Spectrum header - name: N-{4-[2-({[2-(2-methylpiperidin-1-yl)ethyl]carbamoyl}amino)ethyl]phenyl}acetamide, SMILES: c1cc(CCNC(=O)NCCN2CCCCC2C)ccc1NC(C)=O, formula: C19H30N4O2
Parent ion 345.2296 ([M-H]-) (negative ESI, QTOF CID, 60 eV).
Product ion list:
Abundant, above 30% of base peak: m/z 118.0670 [C8H8N-] / 132.0453 [C8H6NO-] / 135.0946 [C8H11N2-] / 147.0685
Less abundant, 5-30%: m/z 147.0717 [C9H9NO-] / 177.1037 [C10H13N2O-]
Low abundance, below 5%: m/z 104.0509 [C7H6N-]
CCS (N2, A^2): 184.2
